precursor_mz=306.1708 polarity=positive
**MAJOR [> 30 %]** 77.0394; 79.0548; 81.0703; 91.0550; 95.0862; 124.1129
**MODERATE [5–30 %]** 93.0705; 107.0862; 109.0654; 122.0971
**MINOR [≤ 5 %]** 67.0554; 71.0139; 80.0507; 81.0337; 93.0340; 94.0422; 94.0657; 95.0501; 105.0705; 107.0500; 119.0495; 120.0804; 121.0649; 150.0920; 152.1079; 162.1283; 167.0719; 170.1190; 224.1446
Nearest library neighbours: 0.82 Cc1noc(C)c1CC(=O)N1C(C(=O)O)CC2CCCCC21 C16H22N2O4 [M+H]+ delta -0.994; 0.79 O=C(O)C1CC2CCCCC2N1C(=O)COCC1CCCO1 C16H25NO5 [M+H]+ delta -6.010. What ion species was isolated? [M+H]+. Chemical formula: C17H23NO4. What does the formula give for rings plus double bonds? 7. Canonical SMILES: O=C(C1CC2OC1C1CC21)N1CC2CCCCC2(C(=O)O)C1. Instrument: Bruker timsTOF Pro 2. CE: 60 eV. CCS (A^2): 170.0.
